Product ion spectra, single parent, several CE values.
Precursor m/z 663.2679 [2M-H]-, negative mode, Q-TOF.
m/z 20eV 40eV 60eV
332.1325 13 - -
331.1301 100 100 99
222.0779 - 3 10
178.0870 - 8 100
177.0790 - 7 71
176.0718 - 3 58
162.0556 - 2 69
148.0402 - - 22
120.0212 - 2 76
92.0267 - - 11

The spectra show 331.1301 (C17H19N2O5-) as the strongest signal at low energy, with 178.0870 (C10H12NO2-) taking its place at high energy.
Question: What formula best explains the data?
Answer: C17H20N2O5
Question: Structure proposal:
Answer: CCC(NC(=O)c1ccc(OCc2c(C)noc2C)cc1)C(=O)O
